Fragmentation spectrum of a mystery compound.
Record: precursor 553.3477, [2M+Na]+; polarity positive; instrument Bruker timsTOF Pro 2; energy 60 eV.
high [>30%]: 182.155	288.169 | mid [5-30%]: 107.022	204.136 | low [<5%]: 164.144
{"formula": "C14H23N3O2", "name": "(3R,5R)-1-(cyclohexylmethyl)-5-(5-methyl-1,3,4-oxadiazol-2-yl)pyrrolidin-3-ol", "smiles": "Cc1nnc(C2CC(O)CN2CC2CCCCC2)o1"}
